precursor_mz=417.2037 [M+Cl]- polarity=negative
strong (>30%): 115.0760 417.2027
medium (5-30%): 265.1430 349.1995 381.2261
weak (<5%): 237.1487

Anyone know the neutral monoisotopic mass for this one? 382.2355. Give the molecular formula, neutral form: C21H34O6. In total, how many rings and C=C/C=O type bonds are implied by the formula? 5. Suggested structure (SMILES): CCCCCC(=O)OC1C=C2COC(O)C2(O)C2(C)C(O)CCC(C)(C)C12. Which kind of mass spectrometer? Orbitrap ID-X. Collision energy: NCE 15.
